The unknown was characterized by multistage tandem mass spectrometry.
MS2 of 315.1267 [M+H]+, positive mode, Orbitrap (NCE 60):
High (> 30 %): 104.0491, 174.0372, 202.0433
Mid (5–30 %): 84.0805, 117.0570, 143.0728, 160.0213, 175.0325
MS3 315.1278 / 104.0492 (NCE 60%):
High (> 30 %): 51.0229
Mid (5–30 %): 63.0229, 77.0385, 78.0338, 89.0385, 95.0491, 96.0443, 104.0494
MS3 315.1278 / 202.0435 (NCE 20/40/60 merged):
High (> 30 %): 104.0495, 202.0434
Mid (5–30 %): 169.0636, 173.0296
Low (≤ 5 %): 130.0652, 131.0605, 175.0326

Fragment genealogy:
C16H19N4OS+, minus C6H11NO gives C10H8N3S+
Formula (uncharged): C16H18N4OS
Compound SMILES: O=C(CSc1ccc(-c2ccncc2)nn1)N1CCCCC1
